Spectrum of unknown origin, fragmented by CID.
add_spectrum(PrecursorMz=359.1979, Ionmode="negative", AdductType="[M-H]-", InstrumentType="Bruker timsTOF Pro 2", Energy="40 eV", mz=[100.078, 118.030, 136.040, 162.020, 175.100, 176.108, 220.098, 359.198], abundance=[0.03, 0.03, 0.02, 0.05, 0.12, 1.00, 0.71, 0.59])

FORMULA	C20H28N2O4
SMILES	CC(C)(C)C(=O)Nc1cccc(C(=O)OCCN2CCCCCC2=O)c1
